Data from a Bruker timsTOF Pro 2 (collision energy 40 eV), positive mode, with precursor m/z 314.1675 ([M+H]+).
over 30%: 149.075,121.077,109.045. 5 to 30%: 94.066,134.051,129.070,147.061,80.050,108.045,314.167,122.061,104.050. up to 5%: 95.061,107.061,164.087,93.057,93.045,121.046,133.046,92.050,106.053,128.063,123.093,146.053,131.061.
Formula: C18H20FN3O
Name: 4-{2-[2-(4-fluorophenyl)pyrrolidine-1-carbonyl]cyclopropyl}-1-methyl-1H-pyrazole
Smiles: Cn1cc(C2CC2C(=O)N2CCCC2c2ccc(F)cc2)cn1
